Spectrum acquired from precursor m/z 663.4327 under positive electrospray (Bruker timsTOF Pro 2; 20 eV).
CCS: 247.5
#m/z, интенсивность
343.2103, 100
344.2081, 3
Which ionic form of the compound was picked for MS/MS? [2M+Na]+. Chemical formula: C17H28N4O2. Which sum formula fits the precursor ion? C34H56N8NaO4+. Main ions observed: 343.2103 C17H28N4NaO2+. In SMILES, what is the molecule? CCC(CC)C(=O)NC1CCCc2cn(CC(=O)N(C)C)nc21.
